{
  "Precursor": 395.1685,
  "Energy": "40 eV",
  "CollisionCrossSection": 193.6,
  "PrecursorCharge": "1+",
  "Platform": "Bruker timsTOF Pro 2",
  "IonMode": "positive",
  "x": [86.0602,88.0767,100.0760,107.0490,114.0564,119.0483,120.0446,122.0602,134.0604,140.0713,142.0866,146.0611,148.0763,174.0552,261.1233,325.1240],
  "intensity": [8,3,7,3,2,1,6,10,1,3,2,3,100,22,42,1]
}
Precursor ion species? [M+Na]+
Product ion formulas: 261.1233 C14H17N2O3+; 174.0552 C10H8NO2+; 148.0763 C9H10NO+
Ion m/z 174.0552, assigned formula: C10H8NO2+
What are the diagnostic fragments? 100.0760 = methylene-morpholinium
What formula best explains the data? C19H24N4O4
Groups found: amide; aniline nitrogen; benzene ring; morpholine
Translate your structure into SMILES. CCCc1nc(CN2CC(C(=O)N3CCOCC3)Oc3ccccc32)no1
Title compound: 2-(morpholine-4-carbonyl)-4-[(5-propyl-1,2,4-oxadiazol-3-yl)methyl]-3,4-dihydro-2H-1,4-benzoxazine
